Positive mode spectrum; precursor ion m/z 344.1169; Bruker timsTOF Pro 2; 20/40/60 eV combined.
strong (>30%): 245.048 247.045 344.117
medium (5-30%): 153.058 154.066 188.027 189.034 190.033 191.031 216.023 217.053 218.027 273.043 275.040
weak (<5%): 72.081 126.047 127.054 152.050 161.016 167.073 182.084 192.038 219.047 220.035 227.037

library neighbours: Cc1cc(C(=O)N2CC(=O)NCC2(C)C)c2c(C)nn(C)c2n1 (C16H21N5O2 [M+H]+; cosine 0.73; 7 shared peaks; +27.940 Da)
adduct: [M+H]+
neutral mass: 343.1088
formula: C18H18ClN3O2
fragments: 273.043 C14H10ClN2O2+, 245.048 C13H10ClN2O+, 217.053 C12H10ClN2+, 216.023 C12H7ClNO+, 188.027 C11H7ClN+, 154.066 C11H8N+, 153.058 C11H7N+, 152.050 C11H6N+
rdbe: 11
groups: amide, benzene ring, pyridine, aryl chloride
smiles: O=C(CNC(=O)c1cncc(-c2ccc(Cl)cc2)c1)NCC1CC1
